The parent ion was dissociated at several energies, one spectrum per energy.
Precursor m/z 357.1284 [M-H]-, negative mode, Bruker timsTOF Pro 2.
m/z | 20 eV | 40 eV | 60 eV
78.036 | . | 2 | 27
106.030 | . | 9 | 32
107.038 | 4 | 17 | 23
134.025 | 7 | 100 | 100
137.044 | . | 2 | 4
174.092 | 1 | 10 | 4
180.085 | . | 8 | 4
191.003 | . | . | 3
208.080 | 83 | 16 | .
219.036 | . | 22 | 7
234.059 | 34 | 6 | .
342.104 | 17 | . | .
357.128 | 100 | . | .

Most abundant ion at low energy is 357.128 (C19H21N2O3S-); at high energy it is 134.025 (C7H4NO2-).
{"formula": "C19H22N2O3S", "smiles": "O=C(CN(C)C(=O)c1csc2c1CCCC2)Nc1ccc(OC)cc1"}
